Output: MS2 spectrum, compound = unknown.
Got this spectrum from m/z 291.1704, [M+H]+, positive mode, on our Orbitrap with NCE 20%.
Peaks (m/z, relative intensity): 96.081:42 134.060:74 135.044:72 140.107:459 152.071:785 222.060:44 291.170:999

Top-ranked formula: C16H22N2O3
Structure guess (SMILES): O=C(CCC1CCCNC1)NCc1ccccc1C(=O)O
